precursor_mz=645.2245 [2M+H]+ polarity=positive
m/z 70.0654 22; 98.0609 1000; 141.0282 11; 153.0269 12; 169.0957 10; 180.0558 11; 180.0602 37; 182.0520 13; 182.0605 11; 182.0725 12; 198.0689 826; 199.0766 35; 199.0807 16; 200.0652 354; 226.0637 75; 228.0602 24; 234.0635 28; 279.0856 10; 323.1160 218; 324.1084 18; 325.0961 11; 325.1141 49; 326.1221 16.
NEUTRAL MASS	322.1084
FORMULA	C16H19ClN2O3
PRECURSOR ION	C32H39Cl2N4O6+
FRAGMENTS	323.1160 C16H20ClN2O3+; 198.0689 C10H13ClNO+; 98.0609 C5H8NO+
GROUPS	amide, lactam, benzene ring, morpholine, aryl chloride
SMILES	O=C1CCCC(C(=O)N2CCOC(c3cccc(Cl)c3)C2)N1
INSTRUMENT	Bruker timsTOF Pro 2
COLLISION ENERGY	60 eV
CCS	243.5
